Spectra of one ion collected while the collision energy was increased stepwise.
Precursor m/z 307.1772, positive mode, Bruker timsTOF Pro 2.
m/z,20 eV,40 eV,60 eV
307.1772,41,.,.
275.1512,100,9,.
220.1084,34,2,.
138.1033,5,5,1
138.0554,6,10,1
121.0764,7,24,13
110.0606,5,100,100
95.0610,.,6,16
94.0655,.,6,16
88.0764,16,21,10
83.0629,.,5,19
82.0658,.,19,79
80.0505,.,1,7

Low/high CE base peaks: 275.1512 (C14H19N4O2+) / 110.0606 (C6H8NO+).
{"adduct": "[M+H]+", "fragments": "275.1512 C14H19N4O2+; 220.1084 C11H14N3O2+; 138.0554 C7H8NO2+; 121.0764 C7H9N2+; 110.0606 C6H8NO+; 95.0610 C5H7N2+; 94.0655 C6H8N+; 88.0764 C4H10NO+", "formula": "C15H22N4O3", "smiles": "COCCN1CC(C(=O)N2CC(n3cc(C)cn3)C2)CC1=O"}
